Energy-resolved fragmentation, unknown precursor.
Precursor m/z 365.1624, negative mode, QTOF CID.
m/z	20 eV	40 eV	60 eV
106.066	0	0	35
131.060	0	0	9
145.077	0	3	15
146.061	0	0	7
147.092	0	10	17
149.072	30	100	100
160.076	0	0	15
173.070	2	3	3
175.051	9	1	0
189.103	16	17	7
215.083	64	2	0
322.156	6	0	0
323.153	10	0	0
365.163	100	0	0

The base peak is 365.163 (C20H21N4O3-) when the collision energy is low and 149.072 (C8H9N2O-) when it is high.
{"adduct": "[M-H]-", "formula": "C20H22N4O3", "name": "N-(3-carbamoyl-4-methylphenyl)-5-acetamido-1,2,3,4-tetrahydroisoquinoline-2-carboxamide", "smiles": "CC(=O)Nc1cccc2c1CCN(C(=O)Nc1ccc(C)c(C(N)=O)c1)C2"}
